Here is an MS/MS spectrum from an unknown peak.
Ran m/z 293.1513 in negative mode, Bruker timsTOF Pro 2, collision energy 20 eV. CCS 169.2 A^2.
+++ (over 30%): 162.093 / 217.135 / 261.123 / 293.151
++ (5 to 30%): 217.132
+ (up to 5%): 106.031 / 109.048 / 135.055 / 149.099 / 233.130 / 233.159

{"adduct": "[M-H]-", "neutral_mass": "294.1580", "formula": "C15H22N2O4", "groups": "ester, amide, methoxy", "smiles": "CCc1noc(C)c1C(=O)NC1(C(=O)OC)CCCCC1"}
